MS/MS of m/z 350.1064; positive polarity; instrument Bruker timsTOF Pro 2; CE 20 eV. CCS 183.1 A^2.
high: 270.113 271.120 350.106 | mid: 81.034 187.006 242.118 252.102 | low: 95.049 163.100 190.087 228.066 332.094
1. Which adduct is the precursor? [M+H]+
2. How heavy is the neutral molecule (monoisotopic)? 349.0984
3. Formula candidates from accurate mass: C12H18Cl2FN7 (+1.9 ppm), C17H19NO5S (+2.1 ppm), C21H19NS2 (+9.3 ppm); 85 CHNOPSFCl formulas within 10 ppm
4. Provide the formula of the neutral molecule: C17H19NO5S
5. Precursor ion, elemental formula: C17H20NO5S+
6. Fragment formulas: 271.120 C16H17NO3+; 270.113 C16H16NO3+; 252.102 C16H14NO2+; 187.006 C7H7O4S+; 81.034 C5H5O+
7. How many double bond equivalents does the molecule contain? 9
8. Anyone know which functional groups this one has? amide; sulfone; benzene ring; furan
9. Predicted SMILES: CC1(C)Cc2cccc(NC(=O)c3ccc(CS(C)(=O)=O)o3)c2O1
10. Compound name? N-(2,2-dimethyl-2,3-dihydro-1-benzofuran-7-yl)-5-(methanesulfonylmethyl)furan-2-carboxamide
